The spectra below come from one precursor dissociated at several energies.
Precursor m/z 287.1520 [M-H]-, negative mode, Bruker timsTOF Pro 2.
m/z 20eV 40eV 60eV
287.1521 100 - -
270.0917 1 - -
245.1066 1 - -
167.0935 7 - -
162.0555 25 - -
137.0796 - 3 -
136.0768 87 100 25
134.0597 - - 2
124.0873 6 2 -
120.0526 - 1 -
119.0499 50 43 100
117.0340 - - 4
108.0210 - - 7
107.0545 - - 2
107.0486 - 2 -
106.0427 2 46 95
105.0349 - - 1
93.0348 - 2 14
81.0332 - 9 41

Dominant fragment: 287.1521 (C15H19N4O2-) at low energy, 119.0499 (C8H7O-) at high energy.
Fragments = 162.0555 C9H8NO2-; 136.0768 C8H10NO-; 119.0499 C8H7O-; 106.0427 C5H4N3-; 93.0348 C6H5O-
Formula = C15H20N4O2
Smiles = CC(C)n1cc(NC(=O)NCCc2ccc(O)cc2)cn1
